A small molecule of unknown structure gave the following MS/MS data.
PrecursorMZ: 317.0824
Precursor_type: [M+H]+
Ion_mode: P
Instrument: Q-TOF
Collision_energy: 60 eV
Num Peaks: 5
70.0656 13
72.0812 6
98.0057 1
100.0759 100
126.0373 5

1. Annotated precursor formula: C14H19Cl2N2O2+
2. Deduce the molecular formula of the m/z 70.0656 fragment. C4H8N+
3. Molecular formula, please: C14H18Cl2N2O2
4. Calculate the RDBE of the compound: 6
5. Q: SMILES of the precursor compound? c1cc(Cl)cc(Cl)c1CCNC(=O)CN1CCOCC1
